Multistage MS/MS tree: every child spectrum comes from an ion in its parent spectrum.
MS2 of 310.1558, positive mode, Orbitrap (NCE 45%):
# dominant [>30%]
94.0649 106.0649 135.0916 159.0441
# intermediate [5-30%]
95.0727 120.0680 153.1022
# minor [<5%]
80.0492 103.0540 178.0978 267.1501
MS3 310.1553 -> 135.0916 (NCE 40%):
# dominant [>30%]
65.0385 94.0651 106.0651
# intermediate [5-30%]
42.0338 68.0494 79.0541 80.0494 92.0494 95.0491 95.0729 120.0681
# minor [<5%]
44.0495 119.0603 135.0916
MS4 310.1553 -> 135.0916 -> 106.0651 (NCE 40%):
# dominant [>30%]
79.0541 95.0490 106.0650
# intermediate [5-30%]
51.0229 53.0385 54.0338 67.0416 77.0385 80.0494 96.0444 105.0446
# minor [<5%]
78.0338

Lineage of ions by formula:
C18H20N3O2+ -(C10H9NO2)-> C8H11N2+ -(CH3N)-> C7H8N+
Adduct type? [M+H]+
Write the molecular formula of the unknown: C18H19N3O2
Write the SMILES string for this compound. Cc1c(C(=O)NCc2cccc(N(C)C)n2)oc2ccccc12
